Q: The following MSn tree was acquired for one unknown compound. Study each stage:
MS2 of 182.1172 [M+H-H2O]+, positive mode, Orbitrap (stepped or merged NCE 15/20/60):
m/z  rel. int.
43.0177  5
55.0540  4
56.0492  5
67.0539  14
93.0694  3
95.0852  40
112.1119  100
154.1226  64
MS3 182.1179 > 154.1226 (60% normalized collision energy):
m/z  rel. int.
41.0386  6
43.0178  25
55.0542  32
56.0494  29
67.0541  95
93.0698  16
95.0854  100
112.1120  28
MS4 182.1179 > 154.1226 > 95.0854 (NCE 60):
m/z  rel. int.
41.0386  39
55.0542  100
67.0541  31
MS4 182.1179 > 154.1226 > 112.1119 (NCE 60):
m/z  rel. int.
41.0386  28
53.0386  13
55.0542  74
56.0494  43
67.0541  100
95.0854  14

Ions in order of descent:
C10H16NO2+ -(CO)-> C9H16NO+ -(C2H5NO)-> C7H11+
C10H16NO2+ -(CO)-> C9H16NO+ -(C2H2O)-> C7H14N+
1. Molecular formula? C10H17NO3
2. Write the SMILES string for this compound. CC(=O)NC1(C(=O)O)CCC(C)CC1
